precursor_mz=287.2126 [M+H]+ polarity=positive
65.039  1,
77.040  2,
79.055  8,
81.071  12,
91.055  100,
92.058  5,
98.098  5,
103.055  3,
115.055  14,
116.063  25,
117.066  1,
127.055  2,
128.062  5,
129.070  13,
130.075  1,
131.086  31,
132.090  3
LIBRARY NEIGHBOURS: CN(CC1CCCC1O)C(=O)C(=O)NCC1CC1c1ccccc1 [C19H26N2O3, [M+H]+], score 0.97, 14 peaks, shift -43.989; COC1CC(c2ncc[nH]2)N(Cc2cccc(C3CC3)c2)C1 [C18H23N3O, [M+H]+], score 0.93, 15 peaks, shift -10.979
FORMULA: C18H26N2O
DIAGNOSTIC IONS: 91.055 = benzyl/tropylium, 77.040 = phenyl
SMILES: CC(=O)NC1CCC(NCC2CCc3ccccc32)CC1
INSTRUMENT: Bruker timsTOF Pro 2
COLLISION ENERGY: 60 eV
CCS: 169.6
